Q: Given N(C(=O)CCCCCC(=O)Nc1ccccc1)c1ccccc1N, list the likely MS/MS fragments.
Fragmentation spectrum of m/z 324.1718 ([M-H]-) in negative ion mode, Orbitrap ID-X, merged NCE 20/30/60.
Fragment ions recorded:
above 30% of base peak | 107.061, 213.103, 306.160
5-30% | 92.050, 95.050, 97.066, 133.041, 324.171
below 5% | 130.053, 131.061, 157.077, 185.071
